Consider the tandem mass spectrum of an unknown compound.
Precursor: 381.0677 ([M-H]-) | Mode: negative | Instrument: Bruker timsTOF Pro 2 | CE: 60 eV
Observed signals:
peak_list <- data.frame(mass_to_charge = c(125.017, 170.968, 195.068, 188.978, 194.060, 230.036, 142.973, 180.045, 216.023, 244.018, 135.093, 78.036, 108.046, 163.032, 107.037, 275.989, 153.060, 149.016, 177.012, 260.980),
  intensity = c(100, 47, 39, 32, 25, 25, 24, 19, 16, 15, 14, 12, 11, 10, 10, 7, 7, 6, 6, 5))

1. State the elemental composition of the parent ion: C17H18ClN2O4S-
2. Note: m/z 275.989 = C13H7ClNO2S-
3. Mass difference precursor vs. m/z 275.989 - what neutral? C4H11NO2
4. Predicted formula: C17H19ClN2O4S
5. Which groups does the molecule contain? amide; aniline nitrogen; sulfonamide; benzene ring; aryl chloride
6. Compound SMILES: CCNC(=O)COc1cccc(NS(=O)(=O)c2ccc(Cl)cc2C)c1
